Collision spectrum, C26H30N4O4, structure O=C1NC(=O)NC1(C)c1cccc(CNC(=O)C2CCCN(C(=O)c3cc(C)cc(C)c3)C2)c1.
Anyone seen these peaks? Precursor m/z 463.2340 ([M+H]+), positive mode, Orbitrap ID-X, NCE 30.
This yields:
Dominant [over 30%]	133.0646 [C9H9O+]
Intermediate [5 to 30%]	244.1334 [C15H18NO2+]; 203.0816 [C11H11N2O2+]; 313.1666 [C17H21N4O2+]
Minor [up to 5%]	216.1387 [C14H18NO+]
